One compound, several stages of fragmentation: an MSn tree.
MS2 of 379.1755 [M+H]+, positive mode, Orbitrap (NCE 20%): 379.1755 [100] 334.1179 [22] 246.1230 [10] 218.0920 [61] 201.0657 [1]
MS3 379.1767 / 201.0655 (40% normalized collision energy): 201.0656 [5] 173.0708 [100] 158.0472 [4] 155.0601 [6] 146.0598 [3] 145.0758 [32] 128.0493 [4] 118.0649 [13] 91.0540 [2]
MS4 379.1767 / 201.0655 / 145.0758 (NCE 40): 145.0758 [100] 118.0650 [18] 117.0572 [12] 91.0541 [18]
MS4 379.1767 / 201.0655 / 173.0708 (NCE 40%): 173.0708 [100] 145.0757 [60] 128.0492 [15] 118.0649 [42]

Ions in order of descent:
C21H23N4O3+, minus C10H14N2O gives C11H9N2O2+, minus C2O2 gives C9H9N2+
C21H23N4O3+, minus C10H14N2O gives C11H9N2O2+, minus CO gives C10H9N2O+
{"formula": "C21H22N4O3", "smiles": "CCOc1ncc(C)c2c1C(c1ccc(C#N)cc1OC)C(C(N)=O)=C(C)N2", "name": "Finerenone"}
